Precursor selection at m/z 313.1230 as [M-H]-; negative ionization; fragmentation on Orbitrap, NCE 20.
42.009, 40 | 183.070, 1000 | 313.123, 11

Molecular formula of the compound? C15H18N6S. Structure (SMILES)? c1ccc2[nH]c(CSc3nnnn3C3CCCCC3)nc2c1.
